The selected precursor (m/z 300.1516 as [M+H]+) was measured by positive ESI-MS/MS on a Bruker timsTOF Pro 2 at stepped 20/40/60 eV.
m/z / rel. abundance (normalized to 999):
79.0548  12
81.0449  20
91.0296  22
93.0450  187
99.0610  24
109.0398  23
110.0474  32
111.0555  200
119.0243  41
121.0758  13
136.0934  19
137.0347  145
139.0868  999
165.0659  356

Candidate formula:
C14H19F2N3O2
Structure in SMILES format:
CCn1cccc(NC(=O)NC2CCCC(F)(F)C2)c1=O
